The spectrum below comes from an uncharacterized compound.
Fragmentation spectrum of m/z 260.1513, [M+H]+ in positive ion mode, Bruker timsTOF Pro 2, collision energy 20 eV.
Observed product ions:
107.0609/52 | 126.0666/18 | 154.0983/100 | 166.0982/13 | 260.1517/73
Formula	C13H17N5O
Smiles	CCOc1cc(N(C)Cc2ccc(N)nc2)ncn1
